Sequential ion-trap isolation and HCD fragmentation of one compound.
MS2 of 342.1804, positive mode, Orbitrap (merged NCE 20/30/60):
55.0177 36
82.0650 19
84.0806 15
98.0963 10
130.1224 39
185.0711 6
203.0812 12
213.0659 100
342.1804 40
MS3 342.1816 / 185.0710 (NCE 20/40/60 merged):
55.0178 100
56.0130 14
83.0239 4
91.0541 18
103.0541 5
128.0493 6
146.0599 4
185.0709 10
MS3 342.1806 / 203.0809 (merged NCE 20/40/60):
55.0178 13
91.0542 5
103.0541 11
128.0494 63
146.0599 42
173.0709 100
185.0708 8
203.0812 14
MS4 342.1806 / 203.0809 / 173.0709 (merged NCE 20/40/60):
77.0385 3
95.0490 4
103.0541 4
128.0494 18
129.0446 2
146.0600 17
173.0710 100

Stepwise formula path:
C19H24N3O3+, minus C8H15NO2 gives C11H9N2O+
C19H24N3O3+, minus C8H13NO gives C11H11N2O2+, minus CH2O gives C10H9N2O+
In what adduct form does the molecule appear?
[M+H]+
Suggest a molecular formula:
C19H23N3O3
SMILES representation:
CCOC1CCCN(C(=O)Cn2cnc(-c3ccccc3)cc2=O)C1
